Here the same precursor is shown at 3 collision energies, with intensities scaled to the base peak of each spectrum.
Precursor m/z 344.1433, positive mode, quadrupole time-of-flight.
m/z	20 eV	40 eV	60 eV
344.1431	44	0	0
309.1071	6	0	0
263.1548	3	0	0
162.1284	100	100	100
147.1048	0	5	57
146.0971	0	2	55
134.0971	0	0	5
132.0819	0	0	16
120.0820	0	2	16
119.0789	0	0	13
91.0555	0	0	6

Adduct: [M+H]+
Fragments: 162.1284 C11H16N+, 147.1048 C10H13N+, 146.0971 C10H12N+, 132.0819 C9H10N+, 120.0820 C8H10N+
Formula: C18H21N3O2S
Smiles: CC(C)c1cccc(N(C)CC2=Nc3ccccc3S(=O)(=O)N2)c1
Name: 3-({methyl[3-(propan-2-yl)phenyl]amino}methyl)-2H-1lambda6,2,4-benzothiadiazine-1,1-dione
